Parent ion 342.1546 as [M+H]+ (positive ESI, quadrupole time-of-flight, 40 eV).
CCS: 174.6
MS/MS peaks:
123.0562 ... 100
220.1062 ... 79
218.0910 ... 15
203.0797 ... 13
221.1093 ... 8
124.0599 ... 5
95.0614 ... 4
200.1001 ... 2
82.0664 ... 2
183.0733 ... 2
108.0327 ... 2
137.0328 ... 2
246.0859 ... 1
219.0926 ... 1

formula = C15H18F3N5O
groups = amide; piperidine; imidazole; pyrazole; trifluoromethyl
smiles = CCc1[nH]ncc1C(=O)N1CCC(c2ncc(C(F)(F)F)[nH]2)CC1
